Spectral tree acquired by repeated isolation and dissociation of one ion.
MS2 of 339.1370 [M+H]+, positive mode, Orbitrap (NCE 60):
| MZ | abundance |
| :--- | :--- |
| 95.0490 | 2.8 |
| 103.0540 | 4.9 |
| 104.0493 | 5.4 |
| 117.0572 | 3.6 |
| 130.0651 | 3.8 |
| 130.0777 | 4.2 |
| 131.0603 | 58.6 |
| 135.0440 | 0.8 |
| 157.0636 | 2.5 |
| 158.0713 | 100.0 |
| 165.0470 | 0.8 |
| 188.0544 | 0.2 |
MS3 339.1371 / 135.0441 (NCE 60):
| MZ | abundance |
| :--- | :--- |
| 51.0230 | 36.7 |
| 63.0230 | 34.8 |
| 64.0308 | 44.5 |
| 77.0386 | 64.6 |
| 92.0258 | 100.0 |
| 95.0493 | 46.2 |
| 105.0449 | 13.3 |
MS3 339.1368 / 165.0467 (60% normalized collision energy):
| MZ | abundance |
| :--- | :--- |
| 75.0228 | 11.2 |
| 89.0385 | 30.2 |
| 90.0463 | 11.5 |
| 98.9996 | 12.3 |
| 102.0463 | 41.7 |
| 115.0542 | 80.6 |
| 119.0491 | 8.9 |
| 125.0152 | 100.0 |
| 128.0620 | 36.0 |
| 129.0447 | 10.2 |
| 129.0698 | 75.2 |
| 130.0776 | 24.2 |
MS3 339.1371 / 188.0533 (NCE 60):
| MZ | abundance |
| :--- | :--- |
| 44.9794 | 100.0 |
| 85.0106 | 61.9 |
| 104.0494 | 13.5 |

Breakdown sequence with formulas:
C19H20ClN4+, minus C9H10N4 gives C10H10Cl+
1. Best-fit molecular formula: C19H19ClN4
2. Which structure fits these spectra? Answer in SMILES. Clc1cccc(C2(CNC(c3ccccc3)c3ncn[nH]3)CC2)c1
